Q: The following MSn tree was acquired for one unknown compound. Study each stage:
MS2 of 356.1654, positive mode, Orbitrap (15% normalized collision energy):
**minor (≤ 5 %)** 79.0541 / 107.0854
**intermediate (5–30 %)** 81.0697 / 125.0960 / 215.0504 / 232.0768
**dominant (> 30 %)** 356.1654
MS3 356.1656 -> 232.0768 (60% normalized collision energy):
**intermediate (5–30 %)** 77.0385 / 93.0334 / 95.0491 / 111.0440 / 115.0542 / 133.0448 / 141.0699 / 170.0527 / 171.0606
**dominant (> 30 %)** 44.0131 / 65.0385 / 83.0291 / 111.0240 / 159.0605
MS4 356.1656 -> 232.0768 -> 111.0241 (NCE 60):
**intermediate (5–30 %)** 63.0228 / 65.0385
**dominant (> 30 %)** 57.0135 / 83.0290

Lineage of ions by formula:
C21H23FNO3+ -(C8H12O)-> C13H11FNO2+ -(C7H7NO)-> C6H4FO+
Adduct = [M+H]+
Formula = C21H22FNO3
Smiles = O=C(NC1CCC12CCOCC2)c1cccc(Oc2ccc(F)cc2)c1
